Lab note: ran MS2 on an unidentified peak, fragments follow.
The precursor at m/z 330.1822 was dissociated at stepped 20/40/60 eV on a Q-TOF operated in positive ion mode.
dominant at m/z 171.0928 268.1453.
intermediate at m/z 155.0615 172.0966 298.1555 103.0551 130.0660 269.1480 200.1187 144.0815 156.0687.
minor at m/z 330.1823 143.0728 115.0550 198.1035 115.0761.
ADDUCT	[M+H]+
PRECURSOR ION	C18H24N3O3+
FRAGMENTS	298.1555 C17H20N3O2+, 268.1453 C16H18N3O+, 171.0928 C11H11N2+, 155.0615 C10H7N2+, 130.0660 C9H8N+
FORMULA	C18H23N3O3
GROUPS	amide; methoxy; benzene ring; pyrazole
SMILES	O=C(NCc1cccc(-c2cnn(C)c2)c1)C1(OC)CCOCC1
